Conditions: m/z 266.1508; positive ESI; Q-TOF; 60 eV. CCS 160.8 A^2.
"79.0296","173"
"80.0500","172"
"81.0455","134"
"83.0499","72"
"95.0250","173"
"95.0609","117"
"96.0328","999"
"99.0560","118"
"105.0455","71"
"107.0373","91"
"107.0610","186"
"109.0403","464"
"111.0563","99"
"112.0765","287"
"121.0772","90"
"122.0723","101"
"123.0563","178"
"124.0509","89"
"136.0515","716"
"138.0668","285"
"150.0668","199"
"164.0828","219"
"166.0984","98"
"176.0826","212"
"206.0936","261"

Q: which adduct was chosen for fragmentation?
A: [M+H]+
Q: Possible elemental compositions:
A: C10H20FN3O4 (-1.0 ppm), C11H24NO4P (-2.9 ppm), C13H19N3O3 (+3.3 ppm), C11H16FN7 (-6.0 ppm); 11 CHNOPSFCl formulas within 10 ppm
Q: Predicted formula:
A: C13H19N3O3
Q: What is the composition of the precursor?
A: C13H20N3O3+
Q: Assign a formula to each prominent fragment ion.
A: 138.0668 C6H8N3O+; 136.0515 C6H6N3O+; 112.0765 C6H10NO+; 109.0403 C5H5N2O+; 96.0328 C4H4N2O+
Q: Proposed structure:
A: COc1cc(N2CC(C)OC3(CCOC3)C2)ncn1
